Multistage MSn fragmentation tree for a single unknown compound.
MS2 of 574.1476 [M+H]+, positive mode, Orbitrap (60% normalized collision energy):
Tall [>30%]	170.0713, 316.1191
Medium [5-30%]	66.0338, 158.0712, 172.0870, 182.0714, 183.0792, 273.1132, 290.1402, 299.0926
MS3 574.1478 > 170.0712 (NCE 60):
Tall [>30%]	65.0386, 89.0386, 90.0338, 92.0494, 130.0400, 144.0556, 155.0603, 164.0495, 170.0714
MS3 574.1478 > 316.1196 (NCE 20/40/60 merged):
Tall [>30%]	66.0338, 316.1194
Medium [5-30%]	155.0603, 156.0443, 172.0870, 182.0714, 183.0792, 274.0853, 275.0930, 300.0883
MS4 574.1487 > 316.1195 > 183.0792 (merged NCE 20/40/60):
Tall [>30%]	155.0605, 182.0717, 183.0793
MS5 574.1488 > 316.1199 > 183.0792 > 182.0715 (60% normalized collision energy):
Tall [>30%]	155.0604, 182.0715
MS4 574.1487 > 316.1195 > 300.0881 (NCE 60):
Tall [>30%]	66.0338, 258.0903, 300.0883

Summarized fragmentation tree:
C25H23F3N7O4S+ -(C15H15F3N4O4S)-> C10H8N3+
C25H23F3N7O4S+ -(C7H9F3N2O3S)-> C18H14N5O+ -(C7H5N2O)-> C11H9N3+
C25H23F3N7O4S+ -(C7H9F3N2O3S)-> C18H14N5O+ -(CH4)-> C17H10N5O+
1. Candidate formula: C25H22F3N7O4S
2. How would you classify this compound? Organonitrogen compounds / Amines
3. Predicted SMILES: c1(N(C)c2ccnc(Nc3cccc(S(N)(=O)=O)c3)n2)ccc(NC(=O)Nc2ccc(OC(F)(F)F)cc2)cc1
